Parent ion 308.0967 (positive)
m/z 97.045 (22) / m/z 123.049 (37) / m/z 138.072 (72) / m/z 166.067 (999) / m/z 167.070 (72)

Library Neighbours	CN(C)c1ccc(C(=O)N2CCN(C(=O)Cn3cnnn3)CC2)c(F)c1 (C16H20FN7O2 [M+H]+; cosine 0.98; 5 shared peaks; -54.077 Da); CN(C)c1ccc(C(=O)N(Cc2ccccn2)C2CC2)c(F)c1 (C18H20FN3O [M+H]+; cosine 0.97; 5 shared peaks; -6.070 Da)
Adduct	[M+H]+
Formula	C15H15ClFN3O
Fragments	166.067 C9H9FNO+; 138.072 C8H9FN+; 123.049 C7H6FN+
Groups	amide, aniline nitrogen, benzene ring, pyridine, aryl fluoride, aryl chloride
Smiles	CN(C)c1ccc(C(=O)NCc2cc(Cl)ccn2)c(F)c1
Instrument	Bruker timsTOF Pro 2
Collision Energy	40 eV
Ccs	170.4
